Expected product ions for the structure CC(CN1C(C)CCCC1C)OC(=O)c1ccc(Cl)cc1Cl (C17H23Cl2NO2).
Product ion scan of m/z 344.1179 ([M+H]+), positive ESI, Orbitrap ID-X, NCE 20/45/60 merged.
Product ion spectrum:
**big peaks (over 30%)** 344.1172; 172.9554
**mid-size peaks (5 to 30%)** 230.9973; 217.0794; 154.1588; 58.0649; 55.0540
**small peaks (up to 5%)** 86.0962
